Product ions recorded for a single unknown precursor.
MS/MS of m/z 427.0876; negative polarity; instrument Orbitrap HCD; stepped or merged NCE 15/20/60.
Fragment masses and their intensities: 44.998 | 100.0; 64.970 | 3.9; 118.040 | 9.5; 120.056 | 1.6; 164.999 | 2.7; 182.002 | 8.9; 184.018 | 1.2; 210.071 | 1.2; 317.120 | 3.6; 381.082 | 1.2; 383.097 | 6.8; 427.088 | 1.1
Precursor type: [M+HCOO]-
Empirical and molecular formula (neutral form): C19H15FN4O2S
Substructures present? aniline nitrogen; sulfonamide; benzene ring; pyridine; aryl fluoride
Structure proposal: n12cnnc1ccc(S(=O)(=O)N(Cc1ccccc1)c1cccc(F)c1)c2
What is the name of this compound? N-BENZYL-N-(3-FLUOROPHENYL)-[1,2,4]TRIAZOLO[4,3-A]PYRIDINE-6-SULFONAMIDE
